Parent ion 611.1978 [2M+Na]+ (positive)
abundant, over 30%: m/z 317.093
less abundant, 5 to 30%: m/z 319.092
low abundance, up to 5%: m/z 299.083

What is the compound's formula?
C14H18N2O3S
Annotate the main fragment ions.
317.093 C14H18N2NaO3S+
Which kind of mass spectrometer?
Bruker timsTOF Pro 2
Energy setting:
stepped 20/40/60 eV
Collision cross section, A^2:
254.5
